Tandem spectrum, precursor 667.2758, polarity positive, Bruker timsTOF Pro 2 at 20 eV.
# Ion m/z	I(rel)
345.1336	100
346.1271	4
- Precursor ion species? [2M+Na]+
- Chemical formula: C18H18N4O2
